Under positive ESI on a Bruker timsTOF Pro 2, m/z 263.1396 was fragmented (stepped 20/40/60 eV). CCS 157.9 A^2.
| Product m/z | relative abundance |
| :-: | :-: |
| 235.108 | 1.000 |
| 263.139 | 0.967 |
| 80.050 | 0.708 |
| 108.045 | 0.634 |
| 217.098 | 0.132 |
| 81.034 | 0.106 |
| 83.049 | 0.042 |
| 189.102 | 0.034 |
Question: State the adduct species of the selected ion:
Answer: [M+H]+
Question: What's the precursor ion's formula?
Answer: C14H19N2O3+
Question: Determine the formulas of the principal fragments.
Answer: 235.108 C12H15N2O3+; 217.098 C12H13N2O2+; 108.045 C6H6NO+; 81.034 C5H5O+; 80.050 C5H6N+
Question: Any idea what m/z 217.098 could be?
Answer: C12H13N2O2+
Question: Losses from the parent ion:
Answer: C2H4 (ethylene) to 235.108; C2H6O (ethanol) to 217.098
Question: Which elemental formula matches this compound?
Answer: C14H18N2O3
Question: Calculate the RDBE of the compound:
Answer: 7
Question: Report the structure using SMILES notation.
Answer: CCOc1cccc(CN2C(=O)C(C)C(C)C2=O)n1
